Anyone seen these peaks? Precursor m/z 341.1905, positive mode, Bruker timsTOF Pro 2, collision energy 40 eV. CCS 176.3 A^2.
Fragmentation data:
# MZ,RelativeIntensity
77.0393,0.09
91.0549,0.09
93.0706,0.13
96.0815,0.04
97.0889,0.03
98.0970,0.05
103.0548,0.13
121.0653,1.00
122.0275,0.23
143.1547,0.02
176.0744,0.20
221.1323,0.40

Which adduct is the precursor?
[M+H]+
Give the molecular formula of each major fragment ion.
176.0744 C7H14NO2S+; 122.0275 C3H8NO2S+; 121.0653 C8H9O+
Peak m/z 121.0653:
C8H9O+
Which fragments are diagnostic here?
91.0549 = benzyl/tropylium, 77.0393 = phenyl
Which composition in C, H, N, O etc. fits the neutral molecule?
C17H28N2O3S
Suggested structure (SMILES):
CCN(CC1CCCN(S(C)(=O)=O)C1)C(C)c1cccc(O)c1
